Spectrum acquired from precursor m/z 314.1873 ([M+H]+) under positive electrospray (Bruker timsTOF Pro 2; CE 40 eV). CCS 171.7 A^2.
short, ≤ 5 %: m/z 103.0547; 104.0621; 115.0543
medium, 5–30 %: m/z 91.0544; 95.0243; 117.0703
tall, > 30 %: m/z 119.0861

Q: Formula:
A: C18H23N3O2
Q: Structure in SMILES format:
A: Cc1ccc(CCN(CC2CCCO2)C(=O)c2cc[nH]n2)cc1
